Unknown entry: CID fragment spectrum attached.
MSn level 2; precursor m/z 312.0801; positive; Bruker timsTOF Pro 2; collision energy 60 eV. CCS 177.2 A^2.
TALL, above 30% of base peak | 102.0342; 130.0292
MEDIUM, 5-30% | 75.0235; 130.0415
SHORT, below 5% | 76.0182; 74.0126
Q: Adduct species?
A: [M+H]+
Q: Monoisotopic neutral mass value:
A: 311.0728
Q: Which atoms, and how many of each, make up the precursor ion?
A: C16H14N3O2S+
Q: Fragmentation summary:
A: 130.0292 C8H4NO+, 102.0342 C7H4N+, 75.0235 C6H3+
Q: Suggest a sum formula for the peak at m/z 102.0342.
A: C7H4N+
Q: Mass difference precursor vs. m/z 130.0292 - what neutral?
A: C8H10N2OS
Q: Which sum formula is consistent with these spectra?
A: C16H13N3O2S
Q: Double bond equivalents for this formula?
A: 12
Q: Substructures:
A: amide, nitrile, benzene ring, thiophene
Q: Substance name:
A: 2-(3-cyanobenzamido)-N-cyclopropylthiophene-3-carboxamide
Q: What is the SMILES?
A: N#Cc1cccc(C(=O)Nc2sccc2C(=O)NC2CC2)c1
